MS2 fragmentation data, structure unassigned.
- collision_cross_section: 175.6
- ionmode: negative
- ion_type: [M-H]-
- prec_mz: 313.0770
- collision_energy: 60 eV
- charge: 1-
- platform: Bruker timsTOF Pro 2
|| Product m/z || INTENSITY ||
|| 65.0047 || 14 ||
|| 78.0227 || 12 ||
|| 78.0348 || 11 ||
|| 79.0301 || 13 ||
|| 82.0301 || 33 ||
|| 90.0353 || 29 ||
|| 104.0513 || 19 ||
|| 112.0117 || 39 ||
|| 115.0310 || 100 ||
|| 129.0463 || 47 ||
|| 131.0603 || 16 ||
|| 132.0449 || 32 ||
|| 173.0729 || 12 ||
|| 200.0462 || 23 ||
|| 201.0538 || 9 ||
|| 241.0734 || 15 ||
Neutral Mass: 314.0837
Precursor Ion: C15H13N4O2S-
Fragments: 200.0462 C10H6N3O2-; 129.0463 C8H5N2-; 115.0310 C7H3N2-
Formula: C15H14N4O2S
Rdbe: 11
Groups: amide; pyridine; thiazole
Smiles: Cc1cnc(NC(=O)c2cc(C3CC3)nc3onc(C)c23)s1
